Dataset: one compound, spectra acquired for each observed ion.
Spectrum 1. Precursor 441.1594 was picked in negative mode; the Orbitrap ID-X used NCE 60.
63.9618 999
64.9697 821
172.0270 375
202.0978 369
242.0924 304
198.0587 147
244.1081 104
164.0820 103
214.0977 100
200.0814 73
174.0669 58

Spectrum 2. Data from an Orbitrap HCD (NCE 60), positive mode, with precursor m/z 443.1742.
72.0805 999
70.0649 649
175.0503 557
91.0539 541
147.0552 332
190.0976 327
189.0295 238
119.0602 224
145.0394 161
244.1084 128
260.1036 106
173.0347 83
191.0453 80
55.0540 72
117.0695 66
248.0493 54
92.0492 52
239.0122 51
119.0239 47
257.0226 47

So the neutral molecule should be 442.1667 from 441.1594 as [M-H]-, 442.1669 from 443.1742 as [M+H]+.
Formula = C22H26N4O4S
Fragments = from the [M-H]- precursor, 242.0924 C13H12N3O2-; 202.0978 C11H12N3O-; 198.0587 C9H12NO2S-; 64.9697 HO2S-; 63.9618 O2S-
Smiles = Cc1oc(-c2[nH]ncc2C(=O)N2CCCC2)cc1S(=O)(=O)NCCCc1ccccc1
Name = 2-METHYL-N-(3-PHENYLPROPYL)-5-[4-(PYRROLIDINE-1-CARBONYL)-1H-PYRAZOL-5-YL]FURAN-3-SULFONAMIDE
